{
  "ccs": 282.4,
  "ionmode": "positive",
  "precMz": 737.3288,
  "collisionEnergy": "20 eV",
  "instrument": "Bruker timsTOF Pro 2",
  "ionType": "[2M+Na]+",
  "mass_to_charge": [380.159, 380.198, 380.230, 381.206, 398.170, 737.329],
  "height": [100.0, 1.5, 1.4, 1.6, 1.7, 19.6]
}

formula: C19H23N3O4
fragments: 380.159 C19H23N3NaO4+
